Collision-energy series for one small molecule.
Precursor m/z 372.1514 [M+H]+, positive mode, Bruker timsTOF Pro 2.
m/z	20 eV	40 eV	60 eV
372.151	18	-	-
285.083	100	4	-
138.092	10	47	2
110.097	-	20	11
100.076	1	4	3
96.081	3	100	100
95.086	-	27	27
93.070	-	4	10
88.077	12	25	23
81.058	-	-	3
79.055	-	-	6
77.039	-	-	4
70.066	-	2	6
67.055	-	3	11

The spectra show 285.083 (C13H18ClN2OS+) as the strongest signal at low energy, with 96.081 (C6H10N+) taking its place at high energy.
Elemental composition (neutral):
C17H26ClN3O2S
Structural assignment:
CCC1(N2CCOCC2)CCN(C(=O)Nc2c(C)csc2Cl)CC1
Identify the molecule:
N-(2-chloro-4-methylthiophen-3-yl)-4-ethyl-4-(morpholin-4-yl)piperidine-1-carboxamide
